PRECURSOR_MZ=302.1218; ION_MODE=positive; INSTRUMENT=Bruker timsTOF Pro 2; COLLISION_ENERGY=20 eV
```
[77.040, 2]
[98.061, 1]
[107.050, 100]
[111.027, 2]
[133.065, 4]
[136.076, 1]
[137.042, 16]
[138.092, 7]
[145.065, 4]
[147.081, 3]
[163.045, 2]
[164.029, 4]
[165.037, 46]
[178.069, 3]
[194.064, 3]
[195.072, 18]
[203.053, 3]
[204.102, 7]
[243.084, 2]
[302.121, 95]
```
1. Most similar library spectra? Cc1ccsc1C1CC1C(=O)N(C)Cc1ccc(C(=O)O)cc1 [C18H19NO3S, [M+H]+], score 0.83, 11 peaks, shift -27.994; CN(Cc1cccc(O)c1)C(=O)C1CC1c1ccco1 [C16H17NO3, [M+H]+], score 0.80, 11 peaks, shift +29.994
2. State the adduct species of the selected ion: [M+H]+
3. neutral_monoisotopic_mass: 301.1136
4. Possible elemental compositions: C15H13F2N5 (+2.1 ppm), C8H20ClN5O5 (-2.6 ppm), C17H19NO2S (+2.9 ppm), C9H16ClN9O (-7.0 ppm), C10H16FN7OS (+8.0 ppm); 35 CHNOPSFCl formulas within 10 ppm
5. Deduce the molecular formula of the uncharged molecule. C17H19NO2S
6. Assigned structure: Cc1ccc(C2CC2C(=O)N(C)Cc2cccc(O)c2)s1
